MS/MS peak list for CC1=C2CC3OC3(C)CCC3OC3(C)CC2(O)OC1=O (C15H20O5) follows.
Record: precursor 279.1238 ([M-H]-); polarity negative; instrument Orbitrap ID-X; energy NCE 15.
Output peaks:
57.0344, 6
71.0501, 5
123.0451, 6
125.0243, 36
126.0321, 100
151.0763, 14
163.1127, 5
165.0918, 20
217.1226, 13
235.1329, 6
261.1116, 18
279.1220, 60
